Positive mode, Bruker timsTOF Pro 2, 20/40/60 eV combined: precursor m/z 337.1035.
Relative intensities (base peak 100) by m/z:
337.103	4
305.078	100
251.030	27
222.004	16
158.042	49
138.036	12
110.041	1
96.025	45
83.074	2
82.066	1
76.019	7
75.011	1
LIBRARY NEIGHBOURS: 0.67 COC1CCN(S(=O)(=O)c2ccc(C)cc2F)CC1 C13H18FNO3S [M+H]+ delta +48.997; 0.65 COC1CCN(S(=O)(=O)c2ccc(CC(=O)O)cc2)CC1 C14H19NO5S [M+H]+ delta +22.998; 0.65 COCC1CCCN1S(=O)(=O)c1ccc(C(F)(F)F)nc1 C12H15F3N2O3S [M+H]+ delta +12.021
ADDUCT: [M+H]+
FORMULA: C13H18F2N2O4S
SMILES: COC1CCCN(S(=O)(=O)c2cccnc2OCC(F)F)C1
NAME: 2-(2,2-difluoroethoxy)-3-[(3-methoxypiperidin-1-yl)sulfonyl]pyridine
